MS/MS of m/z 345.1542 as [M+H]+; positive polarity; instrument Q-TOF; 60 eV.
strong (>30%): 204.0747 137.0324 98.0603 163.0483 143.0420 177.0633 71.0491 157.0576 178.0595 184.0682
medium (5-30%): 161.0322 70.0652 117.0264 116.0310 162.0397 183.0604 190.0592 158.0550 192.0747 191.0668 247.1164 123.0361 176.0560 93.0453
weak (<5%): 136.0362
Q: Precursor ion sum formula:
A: C15H20F3N4O2+
Q: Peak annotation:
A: 204.0747 C8H9F3N3+; 163.0483 C6H6F3N2+; 143.0420 C6H5F2N2+; 98.0603 C5H8NO+; 71.0491 C4H7O+
Q: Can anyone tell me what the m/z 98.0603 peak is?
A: C5H8NO+
Q: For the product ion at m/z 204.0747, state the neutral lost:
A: C7H11NO2
Q: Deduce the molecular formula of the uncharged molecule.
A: C15H19F3N4O2
Q: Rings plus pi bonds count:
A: 7
Q: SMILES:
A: Cc1nc(N2CCN(C(=O)C3CCCO3)CC2)cc(C(F)(F)F)n1
